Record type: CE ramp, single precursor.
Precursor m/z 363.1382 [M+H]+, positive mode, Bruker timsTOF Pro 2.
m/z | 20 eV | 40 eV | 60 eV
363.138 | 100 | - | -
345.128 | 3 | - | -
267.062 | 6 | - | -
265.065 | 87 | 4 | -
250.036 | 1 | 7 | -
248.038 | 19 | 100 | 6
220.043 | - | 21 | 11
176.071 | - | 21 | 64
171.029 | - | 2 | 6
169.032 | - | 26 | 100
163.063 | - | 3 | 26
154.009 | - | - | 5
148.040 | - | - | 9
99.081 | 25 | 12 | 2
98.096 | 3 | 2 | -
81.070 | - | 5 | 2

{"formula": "C18H22N2O4S", "smiles": "COc1ccc(-c2nc(C(=O)NCC3(C)CCCO3)cs2)cc1OC"}
